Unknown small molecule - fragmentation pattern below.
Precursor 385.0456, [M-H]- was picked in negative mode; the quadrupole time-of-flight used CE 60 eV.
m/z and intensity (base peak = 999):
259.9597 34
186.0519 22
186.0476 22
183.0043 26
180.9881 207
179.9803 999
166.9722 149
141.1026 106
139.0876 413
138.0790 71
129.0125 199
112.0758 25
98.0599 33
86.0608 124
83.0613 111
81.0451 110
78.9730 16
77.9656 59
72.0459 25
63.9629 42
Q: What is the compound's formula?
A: C16H19ClN2O3S2
Q: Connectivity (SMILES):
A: c1cc2sc(C)c(S(=O)(=O)NC3CCN(C(=O)CC)C3)c2cc1Cl
